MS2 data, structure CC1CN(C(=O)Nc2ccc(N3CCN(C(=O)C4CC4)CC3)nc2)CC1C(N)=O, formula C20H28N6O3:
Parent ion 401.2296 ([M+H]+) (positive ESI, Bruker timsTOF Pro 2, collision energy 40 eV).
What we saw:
|m/z (Th)|intensity (%)|
|-----|-----|
|69.0339|7|
|84.0811|4|
|112.0764|26|
|129.1028|12|
|138.0558|18|
|155.0821|7|
|162.0670|27|
|179.1292|5|
|203.0934|4|
|205.1090|100|
|247.1544|3|
|273.1345|17|
|333.2040|15|
Collision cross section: 205.1
